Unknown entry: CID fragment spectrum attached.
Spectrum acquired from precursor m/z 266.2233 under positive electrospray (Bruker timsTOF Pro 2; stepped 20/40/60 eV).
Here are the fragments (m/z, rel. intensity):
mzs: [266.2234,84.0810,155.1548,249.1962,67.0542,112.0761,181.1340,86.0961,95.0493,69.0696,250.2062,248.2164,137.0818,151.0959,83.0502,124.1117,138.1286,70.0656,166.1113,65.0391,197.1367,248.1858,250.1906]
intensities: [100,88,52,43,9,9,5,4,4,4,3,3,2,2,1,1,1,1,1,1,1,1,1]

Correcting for [M+H]+, the parent compound comes out at 266.2233 - 1.0073 = 265.2160 Da.
Considering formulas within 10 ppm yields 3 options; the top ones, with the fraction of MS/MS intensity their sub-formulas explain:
C12H28FN3O2 -2.0 ppm, 23%
C15H27N3O +2.3 ppm, 96%
C8H24FN9 +8.1 ppm, 63%
Evidence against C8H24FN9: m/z 155.1548 is matched only by C9H19N2+ from C15H27N3O.
C15H27N3O was retained as the molecular formula: +2.3 ppm, RDBE 4, best fragment agreement.
The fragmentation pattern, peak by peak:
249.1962 C15H25N2O+, loss of ammonia (H3N)
181.1340 C10H17N2O+, loss of C5H11N
155.1548 C9H19N2+, loss of C6H9NO
112.0761 C6H10NO+, loss of C9H18N2
86.0961 C5H12N+, loss of C10H16N2O
84.0810 C5H10N+, loss of C10H18N2O
67.0542 C5H7+, loss of C10H21N3O
Putative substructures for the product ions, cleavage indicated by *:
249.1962 *C1CCCC1C(=O)N1CCC(CN2CCCC2)C1
155.1548 *N1CCC(CN2CCCC2)C1
112.0761 *C(=O)C1CCCC1N
67.0542 *C1CCCC1*
Hit: 2-{3-[(pyrrolidin-1-yl)methyl]pyrrolidine-1-carbonyl}cyclopentan-1-amine, C15H27N3O, NC1CCCC1C(=O)N1CCC(CN2CCCC2)C1
